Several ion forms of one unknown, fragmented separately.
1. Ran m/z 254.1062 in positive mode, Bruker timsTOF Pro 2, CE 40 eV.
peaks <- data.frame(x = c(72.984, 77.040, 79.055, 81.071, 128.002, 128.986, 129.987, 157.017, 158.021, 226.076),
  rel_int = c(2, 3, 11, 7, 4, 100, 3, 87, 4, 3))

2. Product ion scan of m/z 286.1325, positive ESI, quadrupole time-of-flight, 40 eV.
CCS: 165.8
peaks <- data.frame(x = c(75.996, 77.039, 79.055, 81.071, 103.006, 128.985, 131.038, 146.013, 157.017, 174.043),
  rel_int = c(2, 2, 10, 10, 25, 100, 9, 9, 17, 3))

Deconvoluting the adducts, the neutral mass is 285.1251 from 254.1062 as [M+H-CH3OH]+, 285.1252 from 286.1325 as [M+H]+.
Molecular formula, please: C13H20ClN3O2
Assign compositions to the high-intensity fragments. from the [M+H]+ precursor, 157.017 C6H6ClN2O+; 128.985 C4H2ClN2O+; 103.006 C3H4ClN2+; 81.071 C6H9+; 79.055 C6H7+
Best-matching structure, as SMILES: CCn1ncc(Cl)c1C(=O)NC1(CCOC)CCC1
